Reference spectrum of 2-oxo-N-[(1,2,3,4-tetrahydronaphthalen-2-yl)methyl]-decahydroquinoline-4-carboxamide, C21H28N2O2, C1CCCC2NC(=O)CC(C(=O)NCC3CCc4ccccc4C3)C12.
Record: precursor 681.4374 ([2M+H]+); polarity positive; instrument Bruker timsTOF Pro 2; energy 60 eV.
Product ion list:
mass = 81.0704 109.1016 136.0762 145.1016 152.1073 162.1281 163.0760 180.1022 244.1337 296.2015 324.1963 341.2229
height = 0.07 0.32 0.07 0.40 0.28 0.63 0.08 0.76 0.10 0.14 0.83 1.00
Ion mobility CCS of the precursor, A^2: 257.8
